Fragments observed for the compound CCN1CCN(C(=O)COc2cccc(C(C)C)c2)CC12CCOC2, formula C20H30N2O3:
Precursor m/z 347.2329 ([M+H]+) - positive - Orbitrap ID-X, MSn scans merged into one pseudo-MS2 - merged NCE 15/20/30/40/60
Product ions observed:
43.0179  29
44.0495  44
55.0416  18
55.0541  17
56.0494  31
71.0728  45
83.0488  89
98.0599  17
98.0963  39
113.0834  27
124.0756  19
125.1072  16
128.1068  28
144.1382  100
151.0866  28
248.1646  25
269.1862  14
301.1912  21
302.1752  55
347.2333  34
